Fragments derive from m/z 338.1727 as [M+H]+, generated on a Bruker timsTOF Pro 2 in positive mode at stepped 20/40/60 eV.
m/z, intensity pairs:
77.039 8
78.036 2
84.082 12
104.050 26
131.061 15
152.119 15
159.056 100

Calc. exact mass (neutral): 337.1651. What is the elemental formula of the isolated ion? C17H20N7O+. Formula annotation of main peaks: 159.056 C9H7N2O+, 152.119 C8H14N3+, 131.061 C8H7N2+, 104.050 C7H6N+, 84.082 C5H10N+. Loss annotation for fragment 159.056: C8H13N5. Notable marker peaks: 84.082 = tetrahydropyridinium (piperidine type); 77.039 = phenyl. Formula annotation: C17H19N7O. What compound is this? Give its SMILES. Cc1cc(C(=O)N2CCCC(n3cccn3)C2)ccc1-n1cnnn1.
